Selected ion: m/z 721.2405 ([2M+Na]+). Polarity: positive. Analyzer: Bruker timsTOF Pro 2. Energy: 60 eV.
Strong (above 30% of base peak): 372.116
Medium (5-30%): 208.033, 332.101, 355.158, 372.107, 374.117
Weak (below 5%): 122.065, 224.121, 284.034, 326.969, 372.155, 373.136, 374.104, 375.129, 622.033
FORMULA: C14H21F2N3O3S
PRECURSOR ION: C28H42F4N6NaO6S2+
GROUPS: sulfonamide, urea, benzene ring
SMILES: Cc1ccc(C)c(S(=O)(=O)NCCNC(=O)N(C)CC(F)F)c1
